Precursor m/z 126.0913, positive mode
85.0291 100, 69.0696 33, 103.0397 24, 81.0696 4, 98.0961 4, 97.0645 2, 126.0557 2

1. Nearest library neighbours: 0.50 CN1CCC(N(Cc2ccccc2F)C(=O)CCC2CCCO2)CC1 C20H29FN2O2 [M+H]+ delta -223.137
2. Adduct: [M+H-H2O]+
3. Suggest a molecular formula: C7H13NO2
4. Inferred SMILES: NCC1(C(=O)O)CCCC1
5. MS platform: Orbitrap ID-X
6. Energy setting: NCE 20
